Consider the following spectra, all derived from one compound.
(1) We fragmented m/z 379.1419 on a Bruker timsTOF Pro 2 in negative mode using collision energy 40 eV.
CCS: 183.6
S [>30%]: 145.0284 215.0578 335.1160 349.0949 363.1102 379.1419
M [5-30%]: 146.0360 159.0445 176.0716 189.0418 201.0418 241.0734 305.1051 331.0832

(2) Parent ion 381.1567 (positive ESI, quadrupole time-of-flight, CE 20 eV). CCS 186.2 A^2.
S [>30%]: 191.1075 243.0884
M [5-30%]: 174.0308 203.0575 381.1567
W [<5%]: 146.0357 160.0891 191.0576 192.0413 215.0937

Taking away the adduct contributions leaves 380.1492 from 379.1419 as [M-H]-; 380.1494 from 381.1567 as [M+H]+.
1. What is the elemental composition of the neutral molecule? C20H20N4O4
2. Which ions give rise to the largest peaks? from the [M+H]+ precursor, 243.0884 C12H11N4O2+; 203.0575 C9H7N4O2+; 191.1075 C12H15O2+; 174.0308 C8H4N3O2+
3. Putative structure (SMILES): COc1ccc(C2CCCN2C(=O)c2cc3c(=O)[nH]cnc3cn2)cc1OC
